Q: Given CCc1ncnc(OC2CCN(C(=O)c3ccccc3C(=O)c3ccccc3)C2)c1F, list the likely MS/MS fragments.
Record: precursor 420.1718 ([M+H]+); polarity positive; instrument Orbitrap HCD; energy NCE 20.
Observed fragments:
Large [over 30%]: [209.0596 [C14H9O2+]	278.1174 [C18H16NO2+]]
Medium [5 to 30%]: [143.0613 [C6H8FN2O+]	420.1710 [C24H23FN3O3+]]
